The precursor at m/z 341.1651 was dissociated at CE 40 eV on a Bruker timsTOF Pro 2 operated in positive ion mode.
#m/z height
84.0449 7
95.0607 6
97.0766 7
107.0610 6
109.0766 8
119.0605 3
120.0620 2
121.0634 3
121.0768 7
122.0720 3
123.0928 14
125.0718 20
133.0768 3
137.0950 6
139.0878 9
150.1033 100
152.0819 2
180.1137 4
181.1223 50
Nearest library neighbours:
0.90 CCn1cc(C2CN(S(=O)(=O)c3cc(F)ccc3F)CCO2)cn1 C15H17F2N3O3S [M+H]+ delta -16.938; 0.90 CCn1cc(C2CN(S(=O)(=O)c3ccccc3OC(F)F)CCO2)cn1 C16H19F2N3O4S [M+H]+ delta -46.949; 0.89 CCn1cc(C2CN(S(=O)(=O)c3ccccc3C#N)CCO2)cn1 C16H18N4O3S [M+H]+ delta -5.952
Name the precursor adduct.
[M+H]+
What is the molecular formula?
C15H24N4O3S
Proposed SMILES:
O=S(=O)(CCC(C)(C)C#N)N1CCOC(c2cnn(CC)c2)C1
